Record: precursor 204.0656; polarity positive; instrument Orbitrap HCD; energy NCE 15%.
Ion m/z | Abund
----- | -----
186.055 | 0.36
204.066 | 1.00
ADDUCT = [M+H]+
NEUTRAL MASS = 203.0582
CANDIDATE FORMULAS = C11H9NO3 (+0.4 ppm), C9H11F2NS (+1.5 ppm), C6H12F3NOS (-4.2 ppm), C6H10ClN5O (+4.6 ppm)
FORMULA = C11H9NO3
FRAGMENTS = 186.055 C11H8NO2+
NEUTRAL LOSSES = H2O (water) to 186.055
SMILES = Cc1cccc2c(=O)c(C(=O)O)c[nH]c12
